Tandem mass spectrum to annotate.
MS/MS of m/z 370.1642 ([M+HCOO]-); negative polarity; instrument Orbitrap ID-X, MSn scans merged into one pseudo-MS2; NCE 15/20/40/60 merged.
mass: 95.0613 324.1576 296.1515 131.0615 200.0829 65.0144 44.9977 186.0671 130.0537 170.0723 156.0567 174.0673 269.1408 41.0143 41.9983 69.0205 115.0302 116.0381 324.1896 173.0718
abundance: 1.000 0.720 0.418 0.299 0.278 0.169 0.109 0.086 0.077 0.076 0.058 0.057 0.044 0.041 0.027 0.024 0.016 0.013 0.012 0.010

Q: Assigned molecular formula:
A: C16H19N7O
Q: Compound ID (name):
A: EiM08-40251
Q: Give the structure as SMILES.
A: Cc1cc(C)n(CCNC(=O)c2ccc(C)c(-n3cnnn3)c2)n1
